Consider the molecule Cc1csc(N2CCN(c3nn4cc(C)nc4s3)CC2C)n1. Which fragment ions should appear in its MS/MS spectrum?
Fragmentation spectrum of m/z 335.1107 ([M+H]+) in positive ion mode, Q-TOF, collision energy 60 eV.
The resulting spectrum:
73.011  6
81.045  4
86.006  100
100.021  4
113.017  42
113.030  12
114.024  12
114.038  6
125.017  6
126.037  7
127.033  12
139.033  20
141.049  15
153.049  15
180.059  5
